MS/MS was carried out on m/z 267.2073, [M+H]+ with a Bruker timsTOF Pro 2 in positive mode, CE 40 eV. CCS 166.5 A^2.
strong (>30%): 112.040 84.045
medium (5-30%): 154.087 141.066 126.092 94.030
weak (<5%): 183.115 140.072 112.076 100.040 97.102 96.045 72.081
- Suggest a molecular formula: C15H26N2O2
- What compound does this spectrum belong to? 1-(propan-2-yl)-4-(2,2,3,3-tetramethylazetidine-1-carbonyl)pyrrolidin-2-one
- Please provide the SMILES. CC(C)N1CC(C(=O)N2CC(C)(C)C2(C)C)CC1=O
